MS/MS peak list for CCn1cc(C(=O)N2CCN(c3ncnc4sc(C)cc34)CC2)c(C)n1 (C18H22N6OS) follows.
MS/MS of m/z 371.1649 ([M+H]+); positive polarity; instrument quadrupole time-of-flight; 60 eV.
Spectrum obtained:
TALL (over 30%) | 137.0717 [C7H9N2O+],109.0403 [C5H5N2O+]
MEDIUM (5 to 30%) | 178.0979 [C9H12N3O+]
SHORT (up to 5%) | 206.1290 [C11H16N3O+],165.0486,82.0291 [C4H4NO+]
Ion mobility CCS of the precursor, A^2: 191.6
